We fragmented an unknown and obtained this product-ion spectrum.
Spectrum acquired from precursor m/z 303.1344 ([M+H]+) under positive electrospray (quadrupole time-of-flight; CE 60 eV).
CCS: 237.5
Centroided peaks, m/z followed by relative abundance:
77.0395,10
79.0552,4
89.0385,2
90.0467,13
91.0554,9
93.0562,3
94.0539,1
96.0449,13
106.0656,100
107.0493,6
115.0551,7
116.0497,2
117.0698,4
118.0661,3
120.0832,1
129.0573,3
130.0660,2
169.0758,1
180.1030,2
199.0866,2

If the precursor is [M+H]+, then M = 303.1344 - 1.0073 = 302.1271 Da.
41 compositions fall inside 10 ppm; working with C16H18N2O4 (+1.5 ppm; RDBE 9).
Peak-by-peak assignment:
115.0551 C9H7+, loss of C7H12N2O4
106.0656 C7H8N+, loss of C9H11NO4
96.0449 C5H6NO+, loss of C11H13NO3
91.0554 C7H7+, loss of C9H12N2O4; benzyl/tropylium
90.0467 C7H6+, loss of C9H13N2O4
79.0552 C6H7+, loss of C10H12N2O4
77.0395 C6H5+, loss of C10H14N2O4; phenyl
Observed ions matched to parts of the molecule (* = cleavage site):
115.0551 *c1ccc(CC(*)C)cc1
106.0656 *Cc1ccc(N*)cc1
96.0449 *Cc1cc(C)on1
91.0554 *Cc1ccc(*)cc1
Answer: C16H18N2O4, Cc1cc(CC(=O)Nc2ccc(CC(C)C(=O)O)cc2)no1
